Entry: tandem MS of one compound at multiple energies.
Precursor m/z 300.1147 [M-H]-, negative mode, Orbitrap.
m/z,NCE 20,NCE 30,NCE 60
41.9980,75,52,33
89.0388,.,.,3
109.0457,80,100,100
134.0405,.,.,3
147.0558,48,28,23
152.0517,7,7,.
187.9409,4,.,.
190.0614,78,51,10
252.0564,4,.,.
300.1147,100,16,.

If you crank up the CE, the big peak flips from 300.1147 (C16H15FN3O2-) to 109.0457 (C7H6F-).
Fragments	190.0614 C9H8N3O2-; 147.0558 C8H7N2O-; 109.0457 C7H6F-; 41.9980 CNO-
Formula	C16H16FN3O2
Smiles	O=C(Cc1cccc(F)c1)NC1CCc2n[nH]c(=O)cc2C1
